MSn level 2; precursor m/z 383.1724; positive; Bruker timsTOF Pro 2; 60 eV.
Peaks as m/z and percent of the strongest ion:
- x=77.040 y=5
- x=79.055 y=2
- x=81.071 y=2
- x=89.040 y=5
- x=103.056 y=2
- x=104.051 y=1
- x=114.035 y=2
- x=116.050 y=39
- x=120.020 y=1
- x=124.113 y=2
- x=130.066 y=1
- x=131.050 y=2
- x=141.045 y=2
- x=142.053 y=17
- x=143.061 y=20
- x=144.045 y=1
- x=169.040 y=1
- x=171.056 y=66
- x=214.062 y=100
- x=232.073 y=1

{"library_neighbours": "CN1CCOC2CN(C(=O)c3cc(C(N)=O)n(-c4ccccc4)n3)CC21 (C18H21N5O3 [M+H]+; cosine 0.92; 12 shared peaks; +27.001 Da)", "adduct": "[M+H]+", "formula": "C20H22N4O4", "precursor_ion": "C20H23N4O4+", "fragments": "214.062 C11H8N3O2+; 171.056 C10H7N2O+; 143.061 C9H7N2+", "smiles": "NC(=O)c1cc(C(=O)N2C(C(=O)O)CC3CCCCC32)nn1-c1ccccc1"}
